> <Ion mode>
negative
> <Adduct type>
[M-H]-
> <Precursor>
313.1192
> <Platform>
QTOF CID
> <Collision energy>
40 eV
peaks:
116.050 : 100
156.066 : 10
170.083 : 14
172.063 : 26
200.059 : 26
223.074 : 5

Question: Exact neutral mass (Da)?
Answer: 314.1267
Question: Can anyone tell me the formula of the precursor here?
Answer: C17H17N2O4-
Question: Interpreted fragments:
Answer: 223.074 C10H11N2O4-, 200.059 C11H8N2O2-, 156.066 C7H10NO3-, 116.050 C8H6N-
Question: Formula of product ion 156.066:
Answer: C7H10NO3-
Question: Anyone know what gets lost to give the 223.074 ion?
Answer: C7H6
Question: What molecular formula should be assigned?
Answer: C17H18N2O4
Question: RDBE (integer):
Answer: 10
Question: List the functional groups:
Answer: carboxylic acid, amide, benzene ring, piperidine
Question: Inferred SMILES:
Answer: Cc1ccc(-c2cc(C(=O)N3CCCC(C(=O)O)C3)on2)cc1
Question: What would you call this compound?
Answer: 1-[3-(4-methylphenyl)-1,2-oxazole-5-carbonyl]piperidine-3-carboxylic acid
